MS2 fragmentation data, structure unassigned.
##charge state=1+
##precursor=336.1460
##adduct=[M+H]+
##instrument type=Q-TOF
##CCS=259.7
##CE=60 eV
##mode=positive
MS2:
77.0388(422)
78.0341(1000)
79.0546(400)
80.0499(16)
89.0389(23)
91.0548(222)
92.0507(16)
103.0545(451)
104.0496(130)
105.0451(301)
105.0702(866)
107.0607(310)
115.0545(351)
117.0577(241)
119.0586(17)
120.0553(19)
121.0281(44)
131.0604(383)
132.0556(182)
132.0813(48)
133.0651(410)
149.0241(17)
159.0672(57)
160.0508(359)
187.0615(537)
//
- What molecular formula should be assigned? C18H17N5O2
- Give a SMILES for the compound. C1c2ccccc2C(NC(=O)Nc2cnn(-c3ccccn3)c2)C1O
